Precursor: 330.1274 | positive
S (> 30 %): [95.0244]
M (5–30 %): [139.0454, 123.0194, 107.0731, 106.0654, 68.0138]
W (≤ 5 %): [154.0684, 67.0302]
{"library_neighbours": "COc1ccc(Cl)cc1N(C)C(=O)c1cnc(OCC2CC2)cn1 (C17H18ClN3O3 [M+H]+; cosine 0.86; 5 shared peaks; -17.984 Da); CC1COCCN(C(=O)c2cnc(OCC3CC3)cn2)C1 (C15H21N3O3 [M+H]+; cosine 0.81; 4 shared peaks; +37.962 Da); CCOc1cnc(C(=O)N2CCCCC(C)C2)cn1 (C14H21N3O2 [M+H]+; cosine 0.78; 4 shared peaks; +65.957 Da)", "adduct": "[M+H]+", "neutral_mass": "329.1198", "formula": "C17H19N3O2S", "smiles": "CSc1cccc(N(C)C(=O)c2cnc(OCC3CC3)cn2)c1", "instrument": "Bruker timsTOF Pro 2", "collision_energy": "60 eV", "ccs": "180.8"}
